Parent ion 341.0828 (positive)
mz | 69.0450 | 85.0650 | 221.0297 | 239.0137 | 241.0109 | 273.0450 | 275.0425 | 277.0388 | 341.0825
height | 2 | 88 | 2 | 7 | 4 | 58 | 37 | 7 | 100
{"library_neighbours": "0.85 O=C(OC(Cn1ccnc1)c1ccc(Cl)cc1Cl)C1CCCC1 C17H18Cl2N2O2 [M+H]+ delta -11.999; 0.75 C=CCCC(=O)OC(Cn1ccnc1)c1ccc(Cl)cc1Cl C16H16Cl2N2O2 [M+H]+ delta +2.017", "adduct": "[M+H]+", "neutral_mass": "340.0745", "formula": "C16H18Cl2N2O2", "groups": "ester, benzene ring, imidazole, aryl chloride", "smiles": "c1(Cl)cc(Cl)ccc1C(Cn1ccnc1)OC(=O)CC(C)C", "instrument": "Bruker timsTOF Pro 2", "collision_energy": "20 eV", "ccs": "182.0"}
